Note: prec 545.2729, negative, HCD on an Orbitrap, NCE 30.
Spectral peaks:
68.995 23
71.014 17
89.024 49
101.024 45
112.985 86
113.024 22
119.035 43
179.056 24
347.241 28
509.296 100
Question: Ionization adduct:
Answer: [M+Cl]-
Question: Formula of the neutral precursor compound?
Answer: C24H46O11
Question: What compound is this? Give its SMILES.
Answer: CCCCCCCCCCCCOC1OC(CO)C(OC2OC(CO)C(O)C(O)C2O)C(O)C1O
